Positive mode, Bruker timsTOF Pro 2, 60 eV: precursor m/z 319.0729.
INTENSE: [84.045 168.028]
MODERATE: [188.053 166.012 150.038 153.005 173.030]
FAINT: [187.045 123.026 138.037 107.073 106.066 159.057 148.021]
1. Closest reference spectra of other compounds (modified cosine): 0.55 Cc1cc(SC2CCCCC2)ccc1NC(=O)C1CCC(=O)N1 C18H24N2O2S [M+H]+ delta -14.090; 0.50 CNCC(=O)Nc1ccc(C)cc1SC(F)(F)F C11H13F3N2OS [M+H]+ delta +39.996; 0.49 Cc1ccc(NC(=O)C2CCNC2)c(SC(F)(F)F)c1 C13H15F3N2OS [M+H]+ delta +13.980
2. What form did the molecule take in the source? [M+H]+
3. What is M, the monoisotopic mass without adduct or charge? 318.0650
4. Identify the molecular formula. C13H13F3N2O2S
5. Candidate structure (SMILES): Cc1ccc(NC(=O)C2CCC(=O)N2)c(SC(F)(F)F)c1
